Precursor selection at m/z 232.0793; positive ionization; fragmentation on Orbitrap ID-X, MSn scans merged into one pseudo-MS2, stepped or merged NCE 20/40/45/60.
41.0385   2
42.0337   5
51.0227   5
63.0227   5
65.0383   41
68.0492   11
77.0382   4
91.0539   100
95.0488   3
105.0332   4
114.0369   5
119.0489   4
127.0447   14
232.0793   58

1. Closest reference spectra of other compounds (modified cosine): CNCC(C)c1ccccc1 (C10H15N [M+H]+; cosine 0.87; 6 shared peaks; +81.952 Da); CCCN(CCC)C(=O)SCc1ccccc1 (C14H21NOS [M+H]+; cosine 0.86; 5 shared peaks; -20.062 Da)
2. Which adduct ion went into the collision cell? [M]+
3. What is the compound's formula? C13H14NOS+
4. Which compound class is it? Organic oxygen compounds > Organooxygen compounds > Carbonyl compounds
5. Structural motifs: ketone, benzene ring, thiazole
6. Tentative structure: Cc1sc[n+](CC(=O)c2ccccc2)c1C
7. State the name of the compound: Alagebrium
